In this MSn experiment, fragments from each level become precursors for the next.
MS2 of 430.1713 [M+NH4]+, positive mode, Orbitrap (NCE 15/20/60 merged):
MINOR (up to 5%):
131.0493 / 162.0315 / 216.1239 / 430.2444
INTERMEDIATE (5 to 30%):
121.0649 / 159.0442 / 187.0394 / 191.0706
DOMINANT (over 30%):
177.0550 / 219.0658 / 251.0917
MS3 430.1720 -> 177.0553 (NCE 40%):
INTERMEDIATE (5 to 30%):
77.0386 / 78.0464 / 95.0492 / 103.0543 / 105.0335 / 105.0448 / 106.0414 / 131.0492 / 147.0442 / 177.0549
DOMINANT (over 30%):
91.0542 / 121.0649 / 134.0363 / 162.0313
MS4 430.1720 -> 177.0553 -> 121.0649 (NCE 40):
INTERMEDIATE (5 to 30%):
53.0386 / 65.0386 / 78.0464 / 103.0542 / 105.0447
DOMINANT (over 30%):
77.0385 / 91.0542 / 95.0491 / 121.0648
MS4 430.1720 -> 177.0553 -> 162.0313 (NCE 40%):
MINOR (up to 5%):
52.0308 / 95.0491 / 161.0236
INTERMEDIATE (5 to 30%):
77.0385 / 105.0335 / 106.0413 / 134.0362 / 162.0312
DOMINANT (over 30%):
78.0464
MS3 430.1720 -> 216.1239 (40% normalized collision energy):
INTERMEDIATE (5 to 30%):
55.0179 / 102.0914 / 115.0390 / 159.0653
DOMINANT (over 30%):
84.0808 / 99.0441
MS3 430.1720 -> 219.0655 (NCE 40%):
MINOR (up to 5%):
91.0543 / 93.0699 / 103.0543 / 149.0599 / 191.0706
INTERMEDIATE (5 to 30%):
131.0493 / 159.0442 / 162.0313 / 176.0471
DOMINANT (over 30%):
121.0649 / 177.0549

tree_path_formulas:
C19H28NO10+ -(C9H19NO7)-> C10H9O3+ -(C2O2)-> C8H9O+
C19H28NO10+ -(C9H19NO7)-> C10H9O3+ -(CH3)-> C9H6O3+
C19H28NO10+ -(C7H17NO6)-> C12H11O4+
{"formula": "C19H24O10", "class": "Organooxygen compounds / Carbohydrates and carbohydrate conjugates", "name": "Cnidioside B methyl ester", "smiles": "COC(=O)CCc1cc2ccoc2c(OC)c1OC1OC(CO)C(O)C(O)C1O"}
